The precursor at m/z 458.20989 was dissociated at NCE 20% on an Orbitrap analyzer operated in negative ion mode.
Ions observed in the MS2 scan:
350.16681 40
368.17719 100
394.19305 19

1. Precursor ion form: [M+HCOO]-
2. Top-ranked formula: C21H28BN3O5
3. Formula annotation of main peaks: 394.19305 C21H25BN3O4-, 368.17719 C19H23BN3O4-, 350.16681 C19H21BN3O3-
4. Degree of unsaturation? 10
5. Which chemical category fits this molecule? Carboxylic acids and derivatives / Amino acids, peptides, and analogues
6. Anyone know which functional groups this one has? amide; alcohol; benzene ring; pyridine
7. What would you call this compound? Delanzomib
8. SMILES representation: CC(C)CC(NC(=O)C(NC(=O)c1cccc(-c2ccccc2)n1)C(C)O)B(O)O
